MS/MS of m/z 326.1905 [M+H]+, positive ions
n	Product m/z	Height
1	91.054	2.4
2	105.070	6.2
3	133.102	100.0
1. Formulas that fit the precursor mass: C16H27N3O2S (+2.5 ppm), C18H25F2NO2 (-6.5 ppm), C11H25F2N7S (-8.6 ppm); 26 CHNOPSFCl formulas within 10 ppm
2. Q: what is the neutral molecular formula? C16H27N3O2S
3. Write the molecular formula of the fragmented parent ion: C16H28N3O2S+
4. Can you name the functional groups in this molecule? tertiary amine, sulfonamide, benzene ring, piperidine
5. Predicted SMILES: Cc1cc(C)c(CN2CCCC(CNS(N)(=O)=O)C2)c(C)c1
6. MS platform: Bruker timsTOF Pro 2
7. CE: 40 eV
8. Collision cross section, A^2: 176.3
